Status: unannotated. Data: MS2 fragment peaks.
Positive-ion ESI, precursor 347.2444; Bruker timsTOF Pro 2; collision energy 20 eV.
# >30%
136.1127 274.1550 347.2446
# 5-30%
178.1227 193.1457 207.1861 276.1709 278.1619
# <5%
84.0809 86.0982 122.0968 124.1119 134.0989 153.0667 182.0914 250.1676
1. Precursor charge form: [M+H]+
2. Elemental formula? C19H30N4O2
3. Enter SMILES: c1(NC(=O)CCN2CCC3(CC2)CC3CN(C)C2CC2)cc(C)on1
